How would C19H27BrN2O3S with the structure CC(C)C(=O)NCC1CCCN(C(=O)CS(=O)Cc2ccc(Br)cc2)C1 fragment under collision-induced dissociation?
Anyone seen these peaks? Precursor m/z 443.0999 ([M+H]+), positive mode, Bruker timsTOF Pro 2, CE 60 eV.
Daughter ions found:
82.065|25,
84.081|126,
89.039|83,
90.047|247,
96.082|198,
98.097|47,
113.108|23,
122.020|21,
126.092|222,
128.054|108,
138.092|42,
139.100|67,
140.108|23,
153.104|31,
168.966|1000,
183.147|26
